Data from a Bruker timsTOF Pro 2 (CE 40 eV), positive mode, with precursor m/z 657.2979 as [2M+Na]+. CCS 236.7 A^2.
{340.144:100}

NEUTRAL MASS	317.1540
FORMULA	C17H20FN3O2
PRECURSOR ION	C34H40F2N6NaO4+
